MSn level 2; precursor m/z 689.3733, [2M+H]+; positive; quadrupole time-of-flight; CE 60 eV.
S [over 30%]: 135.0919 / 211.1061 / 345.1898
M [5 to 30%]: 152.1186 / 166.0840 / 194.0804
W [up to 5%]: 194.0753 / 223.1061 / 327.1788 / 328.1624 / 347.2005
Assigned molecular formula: C16H23F3N4O. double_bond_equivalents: 6. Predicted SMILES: c12c(n[nH]c1CNC(=O)C1CCCN(CC(F)(F)F)C1)CCCC2. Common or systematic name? N-[(4,5,6,7-tetrahydro-2H-indazol-3-yl)methyl]-1-(2,2,2-trifluoroethyl)piperidine-3-carboxamide.
